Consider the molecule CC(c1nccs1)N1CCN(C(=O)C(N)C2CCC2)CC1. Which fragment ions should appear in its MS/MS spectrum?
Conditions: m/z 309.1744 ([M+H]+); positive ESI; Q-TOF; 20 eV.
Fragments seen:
+++ (>30%)	224.1761 [C12H22N3O+]
++ (5-30%)	113.1083 [C6H13N2+]; 198.1074 [C9H16N3S+]; 198.1598 [C10H20N3O+]; 309.1735 [C15H25N4OS+]
CCS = 171.2
